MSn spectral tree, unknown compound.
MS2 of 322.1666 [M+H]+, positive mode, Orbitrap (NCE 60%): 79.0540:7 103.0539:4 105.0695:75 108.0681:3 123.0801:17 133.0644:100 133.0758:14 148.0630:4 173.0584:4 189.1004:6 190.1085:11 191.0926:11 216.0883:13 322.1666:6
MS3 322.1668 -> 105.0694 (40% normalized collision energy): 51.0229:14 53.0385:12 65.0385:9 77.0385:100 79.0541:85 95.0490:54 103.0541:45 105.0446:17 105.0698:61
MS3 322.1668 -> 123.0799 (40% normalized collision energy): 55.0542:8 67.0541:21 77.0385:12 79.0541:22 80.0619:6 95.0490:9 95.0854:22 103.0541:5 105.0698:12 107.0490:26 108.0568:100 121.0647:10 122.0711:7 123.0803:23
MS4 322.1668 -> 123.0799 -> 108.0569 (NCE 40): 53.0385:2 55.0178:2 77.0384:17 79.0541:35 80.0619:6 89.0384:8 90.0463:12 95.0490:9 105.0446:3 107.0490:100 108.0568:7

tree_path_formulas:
C18H20N5O+ -(C10H11N5O)-> C8H9+
formula	C18H19N5O
smiles	Cc1ccc(C)c(C(=O)Nc2cnc(-n3nc(C)cc3C)nc2)c1
